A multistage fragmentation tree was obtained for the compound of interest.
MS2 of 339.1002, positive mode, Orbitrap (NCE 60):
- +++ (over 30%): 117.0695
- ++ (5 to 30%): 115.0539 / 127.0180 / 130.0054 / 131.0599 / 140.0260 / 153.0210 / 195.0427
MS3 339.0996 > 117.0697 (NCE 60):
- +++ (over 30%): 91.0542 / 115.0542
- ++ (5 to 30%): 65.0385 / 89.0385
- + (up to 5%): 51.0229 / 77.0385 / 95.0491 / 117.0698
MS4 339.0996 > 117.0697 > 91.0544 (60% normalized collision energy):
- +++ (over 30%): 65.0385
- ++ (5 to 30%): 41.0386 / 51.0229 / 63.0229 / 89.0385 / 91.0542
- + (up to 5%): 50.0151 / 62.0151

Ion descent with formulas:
C18H16ClN4O+ -(C9H7ClN4O)-> C9H9+ -(C2H2)-> C7H7+
What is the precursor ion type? [M+H]+. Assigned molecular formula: C18H15ClN4O. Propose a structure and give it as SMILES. O=C(Nc1ccn(-c2ncccc2Cl)n1)C1CCc2ccccc21.
